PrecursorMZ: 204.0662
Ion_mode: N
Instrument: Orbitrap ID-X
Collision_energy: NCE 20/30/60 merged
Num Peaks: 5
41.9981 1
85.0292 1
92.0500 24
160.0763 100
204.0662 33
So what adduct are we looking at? [M-H]-
Candidate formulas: C9H13F2NS (-1.0 ppm), C11H11NO3 (-2.0 ppm), C6H11F4NO2 (+4.3 ppm); 5 CHNOPSFCl formulas within 5 ppm
Neutral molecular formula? C11H11NO3
Precursor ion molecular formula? C11H10NO3-
For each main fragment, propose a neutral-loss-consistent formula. 160.0763 C10H10NO-; 92.0500 C6H6N-
Notes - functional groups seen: carboxylic acid; amide; benzene ring
What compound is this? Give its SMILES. O=C(O)c1ccc(NC(=O)C2CC2)cc1
